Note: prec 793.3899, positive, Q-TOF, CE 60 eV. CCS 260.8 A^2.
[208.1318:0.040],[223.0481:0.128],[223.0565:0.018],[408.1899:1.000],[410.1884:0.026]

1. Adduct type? [2M+Na]+
2. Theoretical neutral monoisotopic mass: 385.2002
3. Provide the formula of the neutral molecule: C21H27N3O4
4. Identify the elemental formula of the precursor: C42H54N6NaO8+
5. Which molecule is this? 2-(3-oxo-3-{4-[(oxolan-2-yl)methoxy]piperidin-1-yl}propyl)-3,4-dihydroquinazolin-4-one
6. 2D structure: O=C(CCc1nc2ccccc2c(=O)[nH]1)N1CCC(OCC2CCCO2)CC1
